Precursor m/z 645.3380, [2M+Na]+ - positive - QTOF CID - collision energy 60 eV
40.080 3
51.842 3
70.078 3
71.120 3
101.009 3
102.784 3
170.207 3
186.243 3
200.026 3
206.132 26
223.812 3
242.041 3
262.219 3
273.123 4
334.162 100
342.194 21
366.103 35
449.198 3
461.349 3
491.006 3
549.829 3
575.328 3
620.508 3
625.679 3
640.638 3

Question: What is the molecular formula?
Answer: C17H21N5O
Question: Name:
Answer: 4-[1-(2-cyclopropyl-1H-pyrrole-3-carbonyl)piperidin-3-yl]pyrimidin-2-amine
Question: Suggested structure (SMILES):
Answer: Nc1nccc(C2CCCN(C(=O)c3cc[nH]c3C3CC3)C2)n1
